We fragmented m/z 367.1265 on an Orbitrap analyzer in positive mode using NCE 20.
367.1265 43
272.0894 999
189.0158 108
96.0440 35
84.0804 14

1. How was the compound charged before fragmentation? [M+H]+
2. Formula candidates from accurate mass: C18H17F3N2O3 (+0.3 ppm), C15H24ClFN2O3S (+3.3 ppm), C16H22F3O4P (-4.3 ppm); 61 CHNOPSFCl formulas within 5 ppm
3. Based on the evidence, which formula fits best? C18H17F3N2O3
4. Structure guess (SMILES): c1(C(=O)N2CCCC(Oc3ccncc3)C2)ccc(OC(F)(F)F)cc1
